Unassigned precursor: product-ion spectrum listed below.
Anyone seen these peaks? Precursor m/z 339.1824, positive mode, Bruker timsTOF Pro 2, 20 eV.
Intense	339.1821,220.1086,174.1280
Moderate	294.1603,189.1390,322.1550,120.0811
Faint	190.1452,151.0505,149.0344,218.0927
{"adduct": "[M+H]+", "neutral_mass": "338.1743", "precursor_ion": "C19H23N4O2+", "fragments": "294.1603 C18H20N3O+; 220.1086 C11H14N3O2+; 174.1280 C12H16N+", "neutral_losses": "CH3NO (formamide (or NH3 + CO)) to 294.1603", "formula": "C19H22N4O2", "groups": "amide; aniline nitrogen; benzene ring; pyridine", "smiles": "c1cccc2c1CN(C(=O)c1ccc(C(N)=O)nc1)C(CC)CN2C"}
